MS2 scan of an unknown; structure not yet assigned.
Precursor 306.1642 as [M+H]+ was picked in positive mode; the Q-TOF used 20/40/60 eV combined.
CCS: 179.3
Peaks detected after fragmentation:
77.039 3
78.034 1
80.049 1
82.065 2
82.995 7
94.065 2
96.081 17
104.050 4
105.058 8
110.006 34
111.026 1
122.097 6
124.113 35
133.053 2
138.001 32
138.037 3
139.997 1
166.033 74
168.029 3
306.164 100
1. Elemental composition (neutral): C16H23N3OS
2. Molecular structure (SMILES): CCSc1ccc(C(=O)NC2CCN3CCCCC23)cn1
3. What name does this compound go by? 6-(ethylsulfanyl)-N-(octahydroindolizin-1-yl)pyridine-3-carboxamide
